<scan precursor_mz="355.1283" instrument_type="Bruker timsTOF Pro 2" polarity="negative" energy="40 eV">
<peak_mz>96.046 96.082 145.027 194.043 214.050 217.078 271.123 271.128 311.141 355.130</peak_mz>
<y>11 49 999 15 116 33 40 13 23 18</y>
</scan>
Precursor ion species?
[M-H]-
Which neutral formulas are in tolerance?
C17H19F3N2O3 (+2.2 ppm), C15H16N8O3 (+2.9 ppm), C13H18F2N8S (+3.5 ppm), C16H27ClF2O2S (-9.2 ppm), C12H18ClFN10 (-9.2 ppm); 80 CHNOPSFCl formulas within 10 ppm
Q: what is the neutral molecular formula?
C17H19F3N2O3
Suggested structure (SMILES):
O=C(O)C(C1CC1)N1CCN(C(=O)c2cccc(C(F)(F)F)c2)CC1
